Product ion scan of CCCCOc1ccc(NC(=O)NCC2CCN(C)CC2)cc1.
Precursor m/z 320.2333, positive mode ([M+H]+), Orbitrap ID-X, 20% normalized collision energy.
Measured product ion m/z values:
112.1120 [6];
129.1386 [10];
155.1178 [100];
320.2333 [97]
